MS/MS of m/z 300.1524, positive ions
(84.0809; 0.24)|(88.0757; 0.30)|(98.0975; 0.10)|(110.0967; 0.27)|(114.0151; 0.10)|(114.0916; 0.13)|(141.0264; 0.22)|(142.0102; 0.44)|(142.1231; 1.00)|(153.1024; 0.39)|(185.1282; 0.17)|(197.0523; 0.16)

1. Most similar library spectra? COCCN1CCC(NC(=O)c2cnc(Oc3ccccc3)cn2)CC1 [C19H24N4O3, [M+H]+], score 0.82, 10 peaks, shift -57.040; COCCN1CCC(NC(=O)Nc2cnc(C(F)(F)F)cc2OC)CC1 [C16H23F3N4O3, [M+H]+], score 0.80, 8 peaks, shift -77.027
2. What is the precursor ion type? [M+H]+
3. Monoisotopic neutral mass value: 299.1445
4. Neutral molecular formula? C14H19F2N3O2
5. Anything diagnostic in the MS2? 84.0809 = tetrahydropyridinium (piperidine type)
6. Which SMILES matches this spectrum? COCCN1CCC(NC(=O)c2ncc(F)cc2F)CC1
7. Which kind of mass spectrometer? Bruker timsTOF Pro 2
8. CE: 40 eV
9. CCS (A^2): 164.2
